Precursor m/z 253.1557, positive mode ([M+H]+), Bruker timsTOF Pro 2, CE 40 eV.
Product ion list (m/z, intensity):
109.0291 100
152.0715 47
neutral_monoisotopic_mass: 252.1474. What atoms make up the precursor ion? C13H21N2O3+. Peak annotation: 152.0715 C8H10NO2+, 109.0291 C6H5O2+. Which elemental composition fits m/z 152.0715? C8H10NO2+. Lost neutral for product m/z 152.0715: C5H11NO. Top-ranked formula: C13H20N2O3. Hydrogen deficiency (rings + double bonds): 5. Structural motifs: amide; tertiary amine; morpholine; furan. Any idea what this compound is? 3-methyl-N-[2-(3-methylmorpholin-4-yl)ethyl]furan-2-carboxamide. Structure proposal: Cc1ccoc1C(=O)NCCN1CCOCC1C.
